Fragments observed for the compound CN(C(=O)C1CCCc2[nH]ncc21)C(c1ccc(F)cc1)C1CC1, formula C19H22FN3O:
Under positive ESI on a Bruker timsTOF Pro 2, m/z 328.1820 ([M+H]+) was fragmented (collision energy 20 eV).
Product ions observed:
109.0456 / 3 <C7H6F+>, 121.0768 / 10, 149.0773 / 100 <C10H10F+>, 180.1190 / 7 <C11H15FN+>, 328.1828 / 7 <C19H23FN3O+>
